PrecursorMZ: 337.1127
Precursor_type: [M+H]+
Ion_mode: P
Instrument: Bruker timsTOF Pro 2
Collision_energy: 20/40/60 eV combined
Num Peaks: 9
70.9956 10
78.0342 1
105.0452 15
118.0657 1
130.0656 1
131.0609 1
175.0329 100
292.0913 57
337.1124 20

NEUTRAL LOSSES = CH3NO (formamide (or NH3 + CO)) to 292.0913
FORMULA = C18H16N4OS
RDBE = 13
SMILES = NC(=O)C1Cc2ccccc2N1Cc1csc(-c2ccccn2)n1
